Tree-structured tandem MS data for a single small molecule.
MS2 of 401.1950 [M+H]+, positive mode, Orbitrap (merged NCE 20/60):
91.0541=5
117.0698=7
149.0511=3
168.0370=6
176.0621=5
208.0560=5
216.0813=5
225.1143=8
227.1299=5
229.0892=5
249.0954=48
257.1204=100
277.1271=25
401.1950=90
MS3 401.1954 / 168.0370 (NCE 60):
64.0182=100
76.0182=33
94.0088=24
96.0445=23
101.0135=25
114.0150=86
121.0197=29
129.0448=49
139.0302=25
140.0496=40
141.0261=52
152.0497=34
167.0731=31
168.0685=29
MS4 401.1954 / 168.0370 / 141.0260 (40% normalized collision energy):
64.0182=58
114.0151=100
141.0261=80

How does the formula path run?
C22H24F3N4+, minus C15H20FN gives C7H4F2N3+, minus CHN gives C6H3F2N2+
{"formula": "C22H23F3N4", "smiles": "FC(F)(F)c1c(N2CCC(c3ccccc3)CC2)ccn2c(CC3CC3)nnc12"}
